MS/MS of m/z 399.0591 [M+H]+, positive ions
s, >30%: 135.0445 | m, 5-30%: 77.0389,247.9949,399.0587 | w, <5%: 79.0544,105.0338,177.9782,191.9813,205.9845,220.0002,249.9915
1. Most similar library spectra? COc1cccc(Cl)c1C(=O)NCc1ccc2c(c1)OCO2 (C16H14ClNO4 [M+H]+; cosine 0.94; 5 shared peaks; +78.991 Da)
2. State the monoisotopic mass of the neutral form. 398.0507
3. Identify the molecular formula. C18H14N4O3S2
4. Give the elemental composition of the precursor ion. C18H15N4O3S2+
5. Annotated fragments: 247.9949 C10H6N3OS2+; 135.0445 C8H7O2+; 77.0389 C6H5+
6. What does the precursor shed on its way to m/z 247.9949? C8H9NO2
7. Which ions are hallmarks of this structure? 135.0445 = methylenedioxybenzyl or methoxybenzoyl; 77.0389 = phenyl
8. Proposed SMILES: O=C(CSc1nnc2sc3ccccc3n12)NCc1ccc2c(c1)OCO2
9. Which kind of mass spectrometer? Bruker timsTOF Pro 2
10. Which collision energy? 20/40/60 eV combined
11. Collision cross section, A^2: 195.6
